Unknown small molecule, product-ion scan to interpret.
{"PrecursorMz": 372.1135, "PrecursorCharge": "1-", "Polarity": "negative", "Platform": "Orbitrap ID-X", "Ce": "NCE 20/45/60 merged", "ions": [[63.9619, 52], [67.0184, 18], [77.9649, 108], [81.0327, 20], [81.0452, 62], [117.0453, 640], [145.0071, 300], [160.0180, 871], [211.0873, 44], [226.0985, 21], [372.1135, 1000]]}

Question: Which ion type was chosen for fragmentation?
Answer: [M-H]-
Question: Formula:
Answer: C17H19N5O3S
Question: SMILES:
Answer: S(=O)(=O)(c1cn(C)cn1)N1CCC(C(=O)Nc2cccc(C#N)c2)CC1
